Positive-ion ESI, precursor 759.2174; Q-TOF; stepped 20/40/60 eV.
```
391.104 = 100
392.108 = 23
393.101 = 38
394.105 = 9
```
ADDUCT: [2M+Na]+
FORMULA: C17H21ClN2O5
